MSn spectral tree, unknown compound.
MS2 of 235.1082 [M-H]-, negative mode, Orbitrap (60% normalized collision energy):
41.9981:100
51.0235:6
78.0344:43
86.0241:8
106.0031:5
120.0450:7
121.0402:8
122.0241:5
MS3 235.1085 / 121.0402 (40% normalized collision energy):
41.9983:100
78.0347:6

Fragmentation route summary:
C12H15N2O3-, minus C6H10O2 gives C6H5N2O-
formula: C12H16N2O3
smiles: CC(C)C(C)(NC(=O)c1cccnc1)C(=O)O
